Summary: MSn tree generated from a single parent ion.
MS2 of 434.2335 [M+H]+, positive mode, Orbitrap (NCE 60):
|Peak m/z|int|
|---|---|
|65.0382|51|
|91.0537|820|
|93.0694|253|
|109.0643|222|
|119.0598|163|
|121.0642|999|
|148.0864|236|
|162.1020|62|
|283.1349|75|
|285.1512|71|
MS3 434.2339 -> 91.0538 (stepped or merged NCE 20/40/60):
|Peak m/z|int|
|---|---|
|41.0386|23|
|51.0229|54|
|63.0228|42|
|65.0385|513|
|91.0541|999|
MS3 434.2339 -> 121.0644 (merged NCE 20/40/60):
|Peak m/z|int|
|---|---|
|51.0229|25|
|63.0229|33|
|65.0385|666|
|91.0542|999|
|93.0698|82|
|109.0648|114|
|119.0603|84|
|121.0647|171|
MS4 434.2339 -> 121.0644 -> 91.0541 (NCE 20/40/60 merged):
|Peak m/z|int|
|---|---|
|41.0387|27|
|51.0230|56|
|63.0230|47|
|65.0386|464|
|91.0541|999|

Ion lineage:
C25H29FN5O+ -(C18H22FN5O)-> C7H7+
C25H29FN5O+ -(C17H20FN5)-> C8H9O+ -(CH2O)-> C7H7+
Formula	C25H28FN5O
Smiles	COc1ccccc1CN1CCc2nc(N3CCN(c4ccccc4F)CC3)ncc2C1
Name	1-(2-FLUOROPHENYL)-4-{6-[(2-METHOXYPHENYL)METHYL]-5H,6H,7H,8H-PYRIDO[4,3-D]PYRIMIDIN-2-YL}PIPERAZINE
